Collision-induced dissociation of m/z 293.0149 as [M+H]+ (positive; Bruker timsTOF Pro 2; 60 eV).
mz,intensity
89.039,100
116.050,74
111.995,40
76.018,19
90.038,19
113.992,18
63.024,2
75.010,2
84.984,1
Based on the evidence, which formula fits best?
C13H9ClN2O2S
Please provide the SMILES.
c1(CS(=O)(=O)c2ncccc2Cl)cccc(C#N)c1
